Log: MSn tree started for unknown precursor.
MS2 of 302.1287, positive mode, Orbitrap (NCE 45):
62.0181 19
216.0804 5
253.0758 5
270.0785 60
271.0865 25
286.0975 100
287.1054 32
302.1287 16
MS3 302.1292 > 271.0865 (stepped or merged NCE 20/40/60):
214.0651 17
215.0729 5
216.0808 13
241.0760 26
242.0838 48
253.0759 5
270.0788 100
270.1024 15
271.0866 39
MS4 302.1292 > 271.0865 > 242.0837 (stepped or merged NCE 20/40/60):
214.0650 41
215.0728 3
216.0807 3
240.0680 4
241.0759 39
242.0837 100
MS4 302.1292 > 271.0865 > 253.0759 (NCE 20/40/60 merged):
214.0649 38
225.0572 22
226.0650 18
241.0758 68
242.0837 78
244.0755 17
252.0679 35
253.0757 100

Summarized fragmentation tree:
C19H16N3O+ -(CH5N)-> C18H11N2O+ -(CHO)-> C17H10N2+
C19H16N3O+ -(CH5N)-> C18H11N2O+ -(H2O)-> C18H9N2+
{"adduct": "[M+H]+", "formula": "C19H15N3O", "smiles": "O(C)c1nc(N)c(C#N)c(-c2ccccc2)c1-c1ccccc1"}
